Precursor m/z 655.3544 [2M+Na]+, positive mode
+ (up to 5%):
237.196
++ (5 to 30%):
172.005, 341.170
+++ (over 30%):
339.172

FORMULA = C15H28N2O3S
FRAGMENTS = 172.005 C4H7NNaO3S+
RDBE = 3
SMILES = CS(=O)(=O)CCNC(=O)N1CCCC1CC1CCCCC1
INSTRUMENT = Bruker timsTOF Pro 2
COLLISION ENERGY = stepped 20/40/60 eV
CCS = 252.9
